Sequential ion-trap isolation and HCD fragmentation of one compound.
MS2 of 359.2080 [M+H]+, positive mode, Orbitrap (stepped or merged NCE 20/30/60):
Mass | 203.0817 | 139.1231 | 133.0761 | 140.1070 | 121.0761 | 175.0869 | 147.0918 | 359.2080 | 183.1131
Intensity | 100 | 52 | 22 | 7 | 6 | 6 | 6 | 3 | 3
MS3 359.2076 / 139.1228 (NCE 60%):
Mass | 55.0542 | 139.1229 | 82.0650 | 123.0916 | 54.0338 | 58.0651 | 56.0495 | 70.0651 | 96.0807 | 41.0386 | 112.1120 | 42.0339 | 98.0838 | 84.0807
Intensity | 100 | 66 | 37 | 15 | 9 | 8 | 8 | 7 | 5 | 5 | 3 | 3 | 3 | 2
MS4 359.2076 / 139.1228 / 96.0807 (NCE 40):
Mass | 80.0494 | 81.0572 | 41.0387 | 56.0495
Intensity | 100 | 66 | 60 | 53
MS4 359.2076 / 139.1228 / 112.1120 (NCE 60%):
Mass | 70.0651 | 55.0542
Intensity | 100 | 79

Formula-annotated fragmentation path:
C19H27N4O3+, minus C11H12N2O3 gives C8H15N2+, minus C2H5N gives C6H10N+
C19H27N4O3+, minus C11H12N2O3 gives C8H15N2+, minus CHN gives C7H14N+
Formula	C19H26N4O3
Smiles	CC(CNC(=O)c1ccc2c(c1)NC(=O)CCN2C)N1CCCCC1=O
